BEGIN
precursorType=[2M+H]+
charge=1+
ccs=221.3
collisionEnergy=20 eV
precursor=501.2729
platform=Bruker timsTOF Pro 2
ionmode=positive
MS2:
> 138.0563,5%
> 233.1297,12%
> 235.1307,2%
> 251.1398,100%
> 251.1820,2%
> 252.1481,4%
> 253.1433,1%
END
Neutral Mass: 250.1317
Formula: C13H18N2O3
Fragments: 251.1398 C13H19N2O3+; 233.1297 C13H17N2O2+; 138.0563 C7H8NO2+
Rdbe: 6
Smiles: CCc1onc(C)c1C(=O)N1CC(O)C2(CC2)C1
